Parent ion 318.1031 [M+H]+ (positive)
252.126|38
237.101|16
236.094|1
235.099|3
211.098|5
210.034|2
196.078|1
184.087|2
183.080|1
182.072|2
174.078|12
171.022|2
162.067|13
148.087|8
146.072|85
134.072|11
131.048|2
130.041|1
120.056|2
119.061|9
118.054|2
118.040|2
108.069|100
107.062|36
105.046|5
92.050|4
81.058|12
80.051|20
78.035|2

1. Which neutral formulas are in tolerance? C19H12FN3O (-1.9 ppm), C14H12F5N3 (+2.2 ppm), C14H15N5O2S (+3.7 ppm), C21H16ClN (-4.1 ppm), C16H13F2N3O2 (-5.5 ppm); 56 CHNOPSFCl formulas within 10 ppm
2. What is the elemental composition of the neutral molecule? C14H15N5O2S
3. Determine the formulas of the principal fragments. 146.072 C8H8N3+; 134.072 C7H8N3+; 108.069 C6H8N2+; 107.062 C6H7N2+; 80.051 C5H6N+
4. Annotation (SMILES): Cc1ccc(NS(=O)(=O)c2cnc3c(c2)c(C)nn3C)nc1
5. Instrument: Bruker timsTOF Pro 2
6. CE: 40 eV
7. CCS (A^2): 176.8
